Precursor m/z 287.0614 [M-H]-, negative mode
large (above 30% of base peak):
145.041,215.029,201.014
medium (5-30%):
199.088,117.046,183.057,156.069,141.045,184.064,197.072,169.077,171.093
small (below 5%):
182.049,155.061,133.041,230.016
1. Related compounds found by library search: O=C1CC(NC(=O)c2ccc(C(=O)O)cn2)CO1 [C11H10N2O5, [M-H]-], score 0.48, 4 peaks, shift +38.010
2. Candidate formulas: C7H11F3N4O5 (+1.8 ppm), C13H12N4O2S (+2.0 ppm), C18H9FN2O (-4.2 ppm), C20H13Cl (-6.6 ppm), C15H10F2N2O2 (-8.2 ppm); 49 CHNOPSFCl formulas within 10 ppm
3. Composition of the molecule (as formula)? C13H12N4O2S
4. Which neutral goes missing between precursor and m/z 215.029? C2H4N2O
5. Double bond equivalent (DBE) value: 10
6. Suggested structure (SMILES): CCc1nnsc1C(=O)N1CC(=O)Nc2ccccc21
7. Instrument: Bruker timsTOF Pro 2
8. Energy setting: 40 eV
9. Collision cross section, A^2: 160.4
